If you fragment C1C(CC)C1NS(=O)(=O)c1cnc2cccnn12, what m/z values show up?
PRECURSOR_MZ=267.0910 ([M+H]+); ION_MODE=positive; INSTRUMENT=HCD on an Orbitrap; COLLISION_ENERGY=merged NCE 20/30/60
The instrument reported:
42.034[9] (C2H4N+)
56.049[4] (C3H6N+)
67.054[4] (C5H7+)
79.029[7]
80.037[2]
84.081[5] (C5H10N+)
93.044[12]
97.039[10]
119.048[22] (C6H5N3+)
120.055[70] (C6H6N3+)
135.043[3]
166.007[5] (C6H4N3OS+)
184.018[3] (C6H6N3O2S+)
199.028[48] (C6H7N4O2S+)
267.091[100] (C11H15N4O2S+)
